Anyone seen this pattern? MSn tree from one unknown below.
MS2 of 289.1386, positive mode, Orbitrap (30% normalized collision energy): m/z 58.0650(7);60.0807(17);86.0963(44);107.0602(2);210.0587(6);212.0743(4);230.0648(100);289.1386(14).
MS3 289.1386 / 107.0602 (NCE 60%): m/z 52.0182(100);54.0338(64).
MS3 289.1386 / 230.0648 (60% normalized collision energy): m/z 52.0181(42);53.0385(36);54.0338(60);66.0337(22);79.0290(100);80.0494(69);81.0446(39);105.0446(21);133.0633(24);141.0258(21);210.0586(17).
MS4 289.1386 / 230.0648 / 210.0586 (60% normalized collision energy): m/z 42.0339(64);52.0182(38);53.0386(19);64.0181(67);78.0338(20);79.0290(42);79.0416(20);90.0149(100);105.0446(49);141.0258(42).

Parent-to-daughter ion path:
C11H16F3N6+, minus C3H9N gives C8H7F3N5+, minus FH gives C8H6F2N5+
{"adduct": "[M+H]+", "formula": "C11H15F3N6", "smiles": "CCN(C)CCNc1ccc2nnc(C(F)(F)F)n2n1"}
